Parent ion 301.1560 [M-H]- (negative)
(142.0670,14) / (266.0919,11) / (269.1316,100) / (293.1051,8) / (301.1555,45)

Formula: C17H22N2O3
Smiles: COCC(C)(CCO)NC(=O)c1ccc2nc(C)ccc2c1
Instrument: Bruker timsTOF Pro 2
Collision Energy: 20 eV
Ccs: 179.4
